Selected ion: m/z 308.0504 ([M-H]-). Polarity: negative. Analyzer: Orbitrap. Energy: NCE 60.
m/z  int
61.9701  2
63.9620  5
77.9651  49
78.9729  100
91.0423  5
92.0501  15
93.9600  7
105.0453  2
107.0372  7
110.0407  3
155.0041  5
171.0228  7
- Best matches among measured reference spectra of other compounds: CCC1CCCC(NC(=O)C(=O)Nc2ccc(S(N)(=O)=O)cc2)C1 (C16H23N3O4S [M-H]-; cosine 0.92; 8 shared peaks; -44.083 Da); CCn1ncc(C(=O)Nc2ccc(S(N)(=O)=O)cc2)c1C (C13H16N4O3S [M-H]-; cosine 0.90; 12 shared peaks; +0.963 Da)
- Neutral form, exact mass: 309.0583
- Elemental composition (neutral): C13H12FN3O3S
- What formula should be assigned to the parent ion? C13H11FN3O3S-
- Any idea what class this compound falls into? Benzenesulfonamides
- Groups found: sulfonamide, urea, benzene ring, aryl fluoride
- Which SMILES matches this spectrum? NS(=O)(=O)c1ccc(NC(=O)Nc2ccc(F)cc2)cc1
